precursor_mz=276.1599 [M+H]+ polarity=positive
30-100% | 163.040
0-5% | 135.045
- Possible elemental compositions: C9H21N7OS (-0.7 ppm), C16H21NO3 (+1.7 ppm), C13H22FNO4 (-2.4 ppm); 9 CHNOPSFCl formulas within 10 ppm
- State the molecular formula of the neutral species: C16H21NO3
- Fragment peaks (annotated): 163.040 C9H7O3+
- Structural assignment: CC(C)CC1(NC(=O)c2cccc(CC(=O)O)c2)CC1
- Which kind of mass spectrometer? Bruker timsTOF Pro 2
- CE: 20 eV
- Collision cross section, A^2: 166.8
